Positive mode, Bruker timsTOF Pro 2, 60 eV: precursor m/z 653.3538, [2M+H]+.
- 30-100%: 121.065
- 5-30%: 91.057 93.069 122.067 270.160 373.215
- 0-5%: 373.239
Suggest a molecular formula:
C18H22N4O2
Peak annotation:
121.065 C8H9O+, 93.069 C7H9+
Functional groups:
amide; methoxy; benzene ring; pyrrolidine
Compound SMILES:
COc1ccccc1CN(C)C(=O)c1ccc(N2CCCC2)nn1
